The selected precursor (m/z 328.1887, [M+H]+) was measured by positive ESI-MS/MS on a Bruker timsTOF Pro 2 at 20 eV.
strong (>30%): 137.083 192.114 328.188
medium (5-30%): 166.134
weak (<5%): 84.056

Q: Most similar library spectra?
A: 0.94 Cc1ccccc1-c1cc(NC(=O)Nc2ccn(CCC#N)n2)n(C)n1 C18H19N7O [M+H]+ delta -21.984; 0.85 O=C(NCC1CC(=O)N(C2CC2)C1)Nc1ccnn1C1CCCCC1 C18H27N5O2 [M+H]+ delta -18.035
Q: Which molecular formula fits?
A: C16H21N7O
Q: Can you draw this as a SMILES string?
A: Cn1nc(C2CCCC2)cc1NC(=O)Nc1ccn(CCC#N)n1
